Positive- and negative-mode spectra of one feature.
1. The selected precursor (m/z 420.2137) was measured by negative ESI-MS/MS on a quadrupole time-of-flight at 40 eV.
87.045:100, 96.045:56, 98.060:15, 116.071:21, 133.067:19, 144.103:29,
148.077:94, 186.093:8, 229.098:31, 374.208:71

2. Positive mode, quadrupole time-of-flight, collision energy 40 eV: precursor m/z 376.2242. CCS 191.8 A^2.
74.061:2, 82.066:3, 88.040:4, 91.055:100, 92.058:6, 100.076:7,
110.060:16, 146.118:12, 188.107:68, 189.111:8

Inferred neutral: 375.2155 from 420.2137 as [M+HCOO]-, 375.2169 from 376.2242 as [M+H]+
formula	C20H29N3O4
fragments	from the [M+HCOO]- precursor, 374.208 C20H28N3O4-; 229.098 C13H13N2O2-; 148.077 C9H10NO-; 96.045 C5H6NO-; 87.045 C4H7O2-
smiles	CCOCC1CN(C(=O)NC2CC(=O)N(Cc3ccccc3)C2C)CCO1
